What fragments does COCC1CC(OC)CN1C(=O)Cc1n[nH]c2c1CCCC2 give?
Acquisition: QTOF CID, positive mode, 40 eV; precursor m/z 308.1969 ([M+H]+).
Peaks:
80.050:3 82.065:18 107.061:5 114.092:43 121.028:6 135.092:100 146.118:15 151.040:7 163.087:10 276.171:7
